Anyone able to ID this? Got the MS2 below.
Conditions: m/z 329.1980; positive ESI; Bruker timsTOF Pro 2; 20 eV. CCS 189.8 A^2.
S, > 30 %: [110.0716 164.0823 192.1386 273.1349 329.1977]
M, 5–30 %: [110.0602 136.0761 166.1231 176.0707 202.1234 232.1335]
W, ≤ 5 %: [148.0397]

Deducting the [M+H]+ adduct from the precursor gives 329.1980 - 1.0073 = 328.1907 Da.
Exam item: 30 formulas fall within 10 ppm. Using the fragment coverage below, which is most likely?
C11H24N10S +0.3 ppm, 100%
C18H24N4O2 +2.4 ppm, 100%
C13H25ClN8 +5.0 ppm, 100%
C11H21FN10O +7.1 ppm, 100%
C16H23F3N4 +9.9 ppm, 95%
Equally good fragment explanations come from C18H24N4O2 and C11H24N10S. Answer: C18H24N4O2, with +2.4 ppm error and RDBE 9.
Fragment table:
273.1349 C14H17N4O2+, loss of butene (C4H8)
232.1335 C14H18NO2+, loss of C4H7N3
192.1386 C12H18NO+, loss of C6H7N3O
176.0707 C10H10NO2+, loss of C8H15N3
166.1231 C10H16NO+, loss of C8H9N3O
164.0823 C8H10N3O+, loss of C10H15NO
136.0761 C8H10NO+, loss of C10H15N3O
110.0716 C5H8N3+, loss of C13H17NO2
110.0602 C6H8NO+, loss of C12H17N3O
Fragment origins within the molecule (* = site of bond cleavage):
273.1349 *Oc1cccc(NC2CCN(c3cnn(C)c3)C2=O)c1
232.1335 *CCC(Nc1cccc(OCC(C)C)c1)C(*)=O
192.1386 *CC(*)Nc1cccc(OCC(C)C)c1
166.1231 *Nc1cccc(OCC(C)C)c1
Pretty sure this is CC(C)COc1cccc(NC2CCN(c3cnn(C)c3)C2=O)c1 - formula checks out as C18H24N4O2.
